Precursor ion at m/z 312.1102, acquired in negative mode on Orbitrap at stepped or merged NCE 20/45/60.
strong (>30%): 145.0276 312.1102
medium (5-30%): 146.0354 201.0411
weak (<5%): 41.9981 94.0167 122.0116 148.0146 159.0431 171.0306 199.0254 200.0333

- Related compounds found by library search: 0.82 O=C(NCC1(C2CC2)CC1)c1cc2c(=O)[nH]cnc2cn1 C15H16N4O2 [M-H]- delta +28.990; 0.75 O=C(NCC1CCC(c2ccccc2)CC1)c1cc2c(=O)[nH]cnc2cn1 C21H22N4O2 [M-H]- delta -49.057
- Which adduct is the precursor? [M-H]-
- Give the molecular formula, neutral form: C15H15N5O3
- Key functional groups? amide; lactam; pyridine; piperazine; pyrimidine
- Enter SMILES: [nH]1cnc(=O)c2cc(C(=O)N3CCN(C4CC4)C(=O)C3)ncc12
